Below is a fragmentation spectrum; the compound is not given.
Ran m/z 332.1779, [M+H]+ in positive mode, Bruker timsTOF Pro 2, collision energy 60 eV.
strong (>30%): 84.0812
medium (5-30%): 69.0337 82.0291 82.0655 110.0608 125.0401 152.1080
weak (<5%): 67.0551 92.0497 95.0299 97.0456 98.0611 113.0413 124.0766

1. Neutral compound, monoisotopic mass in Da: 331.1696
2. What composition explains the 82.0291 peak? C4H4NO+
3. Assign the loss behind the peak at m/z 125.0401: C11H17N3O
4. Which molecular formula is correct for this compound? C18H22FN3O2
5. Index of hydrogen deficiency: 9
6. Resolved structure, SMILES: O=C(CCCOc1cccc(F)c1)N1CCCC(n2cccn2)C1
